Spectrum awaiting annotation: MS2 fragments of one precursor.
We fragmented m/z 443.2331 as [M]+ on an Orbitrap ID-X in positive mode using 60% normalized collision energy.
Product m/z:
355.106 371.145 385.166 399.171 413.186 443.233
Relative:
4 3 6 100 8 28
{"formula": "C28H31N2O3+", "groups": "carboxylic acid; aniline nitrogen; benzene ring", "name": "Rhodamine B cation", "smiles": "CCN(CC)c1ccc2c(-c3ccccc3C(=O)O)c3ccc(=[N+](CC)CC)cc-3oc2c1"}
